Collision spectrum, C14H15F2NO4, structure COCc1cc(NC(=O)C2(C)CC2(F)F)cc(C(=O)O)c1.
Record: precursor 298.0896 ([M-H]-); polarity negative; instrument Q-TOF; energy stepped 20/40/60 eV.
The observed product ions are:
94.0300; I=9 "C5H4NO-"
114.0361; I=9 "C5H5FNO-"
146.0616; I=15 "C9H8NO-"
182.0610; I=9 "C12H8NO-"
184.0769; I=4 "C12H10NO-"
186.0930; I=19 "C12H12NO-"
190.0504; I=19 "C10H8NO3-"
199.0633; I=5 "C12H9NO2-"
204.1023; I=5 "C12H14NO2-"
206.0451; I=5 "C10H8NO4-"
214.0872; I=33 "C13H12NO2-"
234.0942; I=61
254.1002; I=30 "C13H14F2NO2-"
258.0769; I=19 "C14H12NO4-"
278.0841; I=19 "C14H13FNO4-"
298.0911; I=100 "C14H14F2NO4-"
